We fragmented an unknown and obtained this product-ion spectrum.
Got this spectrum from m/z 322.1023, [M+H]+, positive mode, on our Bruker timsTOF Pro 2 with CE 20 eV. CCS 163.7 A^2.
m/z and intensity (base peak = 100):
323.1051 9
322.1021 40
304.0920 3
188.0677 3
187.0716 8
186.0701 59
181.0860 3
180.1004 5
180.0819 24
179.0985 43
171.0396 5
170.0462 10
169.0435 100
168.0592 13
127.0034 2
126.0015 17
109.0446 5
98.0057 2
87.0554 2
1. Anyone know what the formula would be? C15H16FN3O2S
2. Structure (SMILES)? Cc1ncc(C(=O)NCCNC(=O)Cc2ccc(F)cc2)s1
